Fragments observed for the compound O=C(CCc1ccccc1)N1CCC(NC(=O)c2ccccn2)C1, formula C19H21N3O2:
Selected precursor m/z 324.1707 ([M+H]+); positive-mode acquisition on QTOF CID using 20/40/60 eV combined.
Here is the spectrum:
**large (>30%)** 105.071 [C8H9+],192.114 [C10H14N3O+],324.171 [C19H22N3O2+]
**medium (5-30%)** 78.034 [C5H4N+],106.029 [C6H4NO+],146.072 [C8H8N3+],175.087 [C10H11N2O+]
CCS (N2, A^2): 176.4
